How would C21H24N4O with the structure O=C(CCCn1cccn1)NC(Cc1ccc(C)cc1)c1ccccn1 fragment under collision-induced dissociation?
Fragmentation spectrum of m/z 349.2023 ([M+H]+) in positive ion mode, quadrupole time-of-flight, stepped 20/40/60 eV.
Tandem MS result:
<mass>349.2022 281.1651 196.1129 181.0893 180.0817 137.0715 109.0765 69.0337</mass>
<height>25 17 85 31 15 100 12 7</height>
